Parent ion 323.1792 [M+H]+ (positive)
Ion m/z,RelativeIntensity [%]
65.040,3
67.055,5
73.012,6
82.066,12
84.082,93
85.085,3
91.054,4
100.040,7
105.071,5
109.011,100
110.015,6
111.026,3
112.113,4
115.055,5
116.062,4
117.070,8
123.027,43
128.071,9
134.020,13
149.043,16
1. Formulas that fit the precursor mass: C17H26N2O2S (+1.3 ppm), C14H24F6O (-3.8 ppm), C19H27ClO2 (+6.1 ppm), C15H25F3N2S (+8.9 ppm), C12H24F2N6S (-9.9 ppm); 29 CHNOPSFCl formulas within 10 ppm
2. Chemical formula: C17H26N2O2S
3. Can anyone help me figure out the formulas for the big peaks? 149.043 C9H9S+; 134.020 C8H6S+; 123.027 C7H7S+; 109.011 C6H5S+; 84.082 C5H10N+
4. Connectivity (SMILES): CCOC1CCN(C(=O)NCC(C)Sc2ccccc2)CC1
5. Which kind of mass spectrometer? Bruker timsTOF Pro 2
6. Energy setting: 60 eV
7. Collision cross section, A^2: 180.1
